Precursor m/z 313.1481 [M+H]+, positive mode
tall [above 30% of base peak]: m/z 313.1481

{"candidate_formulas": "C17H20N4S (-0.1 ppm), C11H19F3N4O3 (-0.3 ppm), C13H23ClF2N2O2 (-2.5 ppm); 17 CHNOPSFCl formulas within 5 ppm", "formula": "C17H20N4S", "rdbe": "10", "smiles": "Cc1cc(C)cc(-c2nnc3sc(C4CCCCC4)nn23)c1", "instrument": "Orbitrap ID-X", "collision_energy": "20% (normalized)"}
